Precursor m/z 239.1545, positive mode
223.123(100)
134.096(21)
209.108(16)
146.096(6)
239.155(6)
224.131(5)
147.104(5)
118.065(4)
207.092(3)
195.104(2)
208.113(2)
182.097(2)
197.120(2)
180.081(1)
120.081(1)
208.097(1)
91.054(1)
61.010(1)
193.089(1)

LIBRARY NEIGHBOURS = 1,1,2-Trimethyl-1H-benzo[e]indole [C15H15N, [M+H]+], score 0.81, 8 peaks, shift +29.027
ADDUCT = [M]+
FORMULA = C16H19N2+
FRAGMENTS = 224.131 C15H16N2+; 223.123 C15H15N2+; 209.108 C14H13N2+; 147.104 C10H13N+; 146.096 C10H12N+; 134.096 C9H12N+; 118.065 C8H8N+
GROUPS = aniline nitrogen, benzene ring, pyridine
SMILES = c1cc[n+](C)c(C=Cc2ccc(N(C)C)cc2)c1
INSTRUMENT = Orbitrap ID-X
COLLISION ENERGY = NCE 60%
